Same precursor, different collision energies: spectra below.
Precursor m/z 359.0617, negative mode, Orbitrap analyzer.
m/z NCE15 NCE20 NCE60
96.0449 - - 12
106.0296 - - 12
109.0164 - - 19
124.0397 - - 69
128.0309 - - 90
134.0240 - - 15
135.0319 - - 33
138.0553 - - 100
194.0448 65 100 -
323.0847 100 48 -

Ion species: [M+Cl]-. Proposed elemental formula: C15H14F2N2O4. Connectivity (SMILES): COc1cn(CC(=O)Nc2ccc(F)cc2F)c(CO)cc1=O.
